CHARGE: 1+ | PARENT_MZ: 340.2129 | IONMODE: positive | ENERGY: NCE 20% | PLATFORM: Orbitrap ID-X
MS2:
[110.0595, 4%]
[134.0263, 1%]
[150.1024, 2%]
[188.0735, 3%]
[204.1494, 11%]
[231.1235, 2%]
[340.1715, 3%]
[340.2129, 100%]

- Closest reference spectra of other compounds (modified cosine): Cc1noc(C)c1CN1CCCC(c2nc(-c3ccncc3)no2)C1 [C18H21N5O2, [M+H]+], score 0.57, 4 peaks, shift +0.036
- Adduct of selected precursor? [M+H]+
- Which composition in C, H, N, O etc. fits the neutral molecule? C19H25N5O
- Annotated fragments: 204.1494 C12H18N3+
- Proposed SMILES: CC(C)c1nccc(N2CCC(COc3ccc(C4CC4)nn3)C2)n1
- Compound: 4-(3-{[(6-cyclopropylpyridazin-3-yl)oxy]methyl}pyrrolidin-1-yl)-2-(propan-2-yl)pyrimidine
